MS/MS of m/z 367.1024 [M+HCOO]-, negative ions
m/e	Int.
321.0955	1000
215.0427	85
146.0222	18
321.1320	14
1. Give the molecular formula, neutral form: C15H13F3N4O
2. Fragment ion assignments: 321.0955 C15H12F3N4O-
3. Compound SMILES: c1cc(C(=O)NC2CN(c3ccccn3)C2)cnc1C(F)(F)F
4. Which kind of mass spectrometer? Orbitrap ID-X
5. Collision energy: NCE 20
